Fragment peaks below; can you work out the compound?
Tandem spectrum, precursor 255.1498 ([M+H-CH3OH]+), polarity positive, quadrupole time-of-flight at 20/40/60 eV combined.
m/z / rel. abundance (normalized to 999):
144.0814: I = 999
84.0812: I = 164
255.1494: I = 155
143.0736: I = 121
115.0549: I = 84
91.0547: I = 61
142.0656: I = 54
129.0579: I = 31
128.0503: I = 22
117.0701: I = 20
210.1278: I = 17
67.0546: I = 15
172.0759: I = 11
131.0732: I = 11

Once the [M+H-CH3OH]+ adduct is accounted for, M = 255.1498 + 31.0189 = 286.1687 Da.
Even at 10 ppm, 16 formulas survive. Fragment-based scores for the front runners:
C17H22N2O2 +2.1 ppm, 100%
C7H20F2N8O2 +3.5 ppm, 89%
C10H19FN8O +7.5 ppm, 98%
Fragment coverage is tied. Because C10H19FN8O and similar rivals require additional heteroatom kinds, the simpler C17H22N2O2 is chosen (+2.1 ppm; RDBE 8).
Interpreting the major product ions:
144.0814 C10H10N+, loss of C6H9NO
143.0736 C10H9N+, loss of C6H10NO
142.0656 C10H8N+, loss of C6H11NO
129.0579 C9H7N+, loss of C7H12NO
115.0549 C9H7+, loss of C7H12N2O
84.0812 C5H10N+, loss of C11H9NO
Cleaved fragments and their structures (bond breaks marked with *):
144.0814 *Cc1c[nH]c2cc(C)ccc12
143.0736 *Cc1c[nH]c2cc(C)ccc12
142.0656 *Cc1c[nH]c2cc(C)ccc12
129.0579 *c1c[nH]c2cc(C)ccc12
Verdict: N-[(1-methoxycyclobutyl)methyl]-2-(6-methyl-1H-indol-3-yl)acetamide, formula C17H22N2O2, SMILES COC1(CNC(=O)Cc2c[nH]c3cc(C)ccc23)CCC1.
